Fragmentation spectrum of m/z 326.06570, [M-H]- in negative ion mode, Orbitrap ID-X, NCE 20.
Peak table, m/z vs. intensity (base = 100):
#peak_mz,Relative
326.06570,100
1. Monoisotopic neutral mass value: 327.0729
2. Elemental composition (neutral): C18H14FNO2S
